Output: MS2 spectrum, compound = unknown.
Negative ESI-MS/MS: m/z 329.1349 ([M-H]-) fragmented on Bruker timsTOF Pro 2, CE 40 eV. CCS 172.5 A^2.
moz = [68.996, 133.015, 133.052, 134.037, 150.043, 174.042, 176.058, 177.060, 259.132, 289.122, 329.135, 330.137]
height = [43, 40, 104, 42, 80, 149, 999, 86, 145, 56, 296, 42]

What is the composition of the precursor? C13H16F3N6O-. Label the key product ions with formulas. 259.132 C12H15N6O-; 176.058 C7H6N5O-; 174.042 C7H4N5O-. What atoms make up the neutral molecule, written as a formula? C13H17F3N6O. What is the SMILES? CC1CN(CC(F)(F)F)CCN(c2nc(=O)c3cn[nH]c3[nH]2)C1.
